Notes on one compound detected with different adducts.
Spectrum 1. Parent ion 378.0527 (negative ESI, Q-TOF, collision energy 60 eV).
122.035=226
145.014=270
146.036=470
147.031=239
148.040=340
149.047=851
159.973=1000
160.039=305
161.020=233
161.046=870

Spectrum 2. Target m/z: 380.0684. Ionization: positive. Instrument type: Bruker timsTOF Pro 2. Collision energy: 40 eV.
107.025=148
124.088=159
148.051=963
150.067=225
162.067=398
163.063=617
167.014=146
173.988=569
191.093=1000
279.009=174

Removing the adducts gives 379.0600 from 378.0527 as [M-H]-, 379.0611 from 380.0684 as [M+H]+.
1. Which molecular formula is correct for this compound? C16H15Cl2N5O2
2. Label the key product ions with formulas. from the [M-H]- precursor, 161.046 C7H5N4O-, 159.973 C6H4Cl2N-, 149.047 C6H5N4O-, 146.036 C7H4N3O-, 145.014 C6HN4O-
3. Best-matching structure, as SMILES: CCN(CC(=O)Nc1c(Cl)cccc1Cl)c1ncnc2onc(C)c12
